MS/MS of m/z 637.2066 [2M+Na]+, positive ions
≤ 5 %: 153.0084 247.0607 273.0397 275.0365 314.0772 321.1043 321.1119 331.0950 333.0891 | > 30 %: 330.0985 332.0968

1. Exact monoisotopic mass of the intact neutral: 307.1088
2. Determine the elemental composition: C15H18ClN3O2
3. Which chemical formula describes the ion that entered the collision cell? C30H36Cl2N6NaO4+
4. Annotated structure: O=C(NC1CC1)NC1CCCN(c2ccccc2Cl)C1=O
5. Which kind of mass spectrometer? Bruker timsTOF Pro 2
6. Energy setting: 40 eV
7. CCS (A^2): 239.0
